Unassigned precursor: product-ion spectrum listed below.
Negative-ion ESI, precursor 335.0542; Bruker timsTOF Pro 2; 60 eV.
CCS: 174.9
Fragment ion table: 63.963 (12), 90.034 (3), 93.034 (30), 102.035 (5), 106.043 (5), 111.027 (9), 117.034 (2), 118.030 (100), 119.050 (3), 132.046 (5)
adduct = [M-H]-
formula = C15H16N2O3S2
groups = sulfonamide, benzene ring, thiophene
smiles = CCc1ccsc1CNS(=O)(=O)Cc1noc2ccccc12
